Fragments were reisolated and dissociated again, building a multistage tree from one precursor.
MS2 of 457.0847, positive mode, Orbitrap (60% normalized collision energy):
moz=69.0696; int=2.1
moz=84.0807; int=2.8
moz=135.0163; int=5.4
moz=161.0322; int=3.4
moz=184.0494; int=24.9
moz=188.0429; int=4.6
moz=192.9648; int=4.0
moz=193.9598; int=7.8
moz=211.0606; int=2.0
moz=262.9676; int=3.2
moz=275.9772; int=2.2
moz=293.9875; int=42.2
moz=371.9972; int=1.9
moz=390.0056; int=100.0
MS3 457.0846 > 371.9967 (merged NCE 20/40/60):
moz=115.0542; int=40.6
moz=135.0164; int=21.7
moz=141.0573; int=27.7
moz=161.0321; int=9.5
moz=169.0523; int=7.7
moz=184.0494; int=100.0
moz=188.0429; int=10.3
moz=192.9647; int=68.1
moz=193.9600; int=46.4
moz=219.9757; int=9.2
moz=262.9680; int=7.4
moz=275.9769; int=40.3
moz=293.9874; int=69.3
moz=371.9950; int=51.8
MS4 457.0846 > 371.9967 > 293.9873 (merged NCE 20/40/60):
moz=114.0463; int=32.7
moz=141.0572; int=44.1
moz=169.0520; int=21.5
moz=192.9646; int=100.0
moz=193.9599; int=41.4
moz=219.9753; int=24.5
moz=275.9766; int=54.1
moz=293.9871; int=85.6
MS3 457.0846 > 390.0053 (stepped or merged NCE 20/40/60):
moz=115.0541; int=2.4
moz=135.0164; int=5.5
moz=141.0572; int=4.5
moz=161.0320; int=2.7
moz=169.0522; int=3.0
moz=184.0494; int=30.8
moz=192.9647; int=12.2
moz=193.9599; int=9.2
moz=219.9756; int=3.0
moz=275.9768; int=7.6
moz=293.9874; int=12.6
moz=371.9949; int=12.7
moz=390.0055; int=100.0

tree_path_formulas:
C19H21BrF3N4O+ -(C5H11N)-> C14H10BrF3N3O+
C19H21BrF3N4O+ -(C2H10FN)-> C17H11BrF2N3O+
Question: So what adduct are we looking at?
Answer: [M+H]+
Question: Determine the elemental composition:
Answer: C19H20BrF3N4O
Question: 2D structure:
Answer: O=C(c1cc2n(n1)C(C(F)(F)F)CC(c1ccc(Br)cc1)N2)N1CCCCC1
